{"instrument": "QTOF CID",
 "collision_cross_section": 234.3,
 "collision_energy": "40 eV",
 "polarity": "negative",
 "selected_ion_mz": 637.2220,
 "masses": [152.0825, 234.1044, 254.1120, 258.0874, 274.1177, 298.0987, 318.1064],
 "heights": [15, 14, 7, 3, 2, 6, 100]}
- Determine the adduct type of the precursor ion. [2M-H]-
- Give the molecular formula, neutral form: C13H16F3N3O3
- Fragment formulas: 234.1044 C12H13FN3O-; 152.0825 C7H10N3O-
- Which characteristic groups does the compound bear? carboxylic acid, amide, pyrrolidine, pyrazole, trifluoromethyl
- What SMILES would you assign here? CC(C)c1cc(C(=O)N2CC(C(=O)O)C(C(F)(F)F)C2)n[nH]1
